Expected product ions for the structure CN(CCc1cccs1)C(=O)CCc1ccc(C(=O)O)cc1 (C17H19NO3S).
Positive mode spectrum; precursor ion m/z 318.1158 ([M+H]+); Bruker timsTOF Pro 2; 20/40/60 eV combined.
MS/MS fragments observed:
mz:67.0549 int:3
mz:77.0393 int:16 "C6H5+"
mz:79.0549 int:5 "C6H7+"
mz:91.0545 int:2 "C7H7+"
mz:103.0547 int:9 "C8H7+"
mz:105.0702 int:15 "C8H9+"
mz:107.0496 int:6 "C7H7O+"
mz:111.0265 int:100 "C6H7S+"
mz:131.0497 int:17 "C9H7O+"
mz:135.0444 int:7 "C8H7O2+"
mz:142.0689 int:38 "C7H12NS+"
mz:149.0601 int:16 "C9H9O2+"
mz:190.0868 int:16 "C11H12NO2+"
mz:208.0973 int:40 "C11H14NO3+"
mz:318.1164 int:27 "C17H20NO3S+"
